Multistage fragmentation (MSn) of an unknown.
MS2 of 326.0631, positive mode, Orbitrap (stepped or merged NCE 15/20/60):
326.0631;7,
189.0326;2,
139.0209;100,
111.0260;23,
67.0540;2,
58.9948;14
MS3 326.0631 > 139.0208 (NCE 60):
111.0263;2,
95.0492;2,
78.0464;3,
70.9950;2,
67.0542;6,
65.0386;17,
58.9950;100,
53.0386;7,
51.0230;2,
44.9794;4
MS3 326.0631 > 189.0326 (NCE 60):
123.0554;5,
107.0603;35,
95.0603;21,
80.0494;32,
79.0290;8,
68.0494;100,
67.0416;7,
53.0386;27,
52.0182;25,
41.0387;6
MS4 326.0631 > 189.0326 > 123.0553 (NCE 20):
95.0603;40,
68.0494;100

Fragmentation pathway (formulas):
C13H16N3O3S2+ -(C6H9N3O2S)-> C7H7OS+
Ion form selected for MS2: [M+H]+. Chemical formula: C13H15N3O3S2. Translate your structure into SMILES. Cc1scc(C(=O)NS(=O)(=O)c2cnc3n2CCC3)c1C.
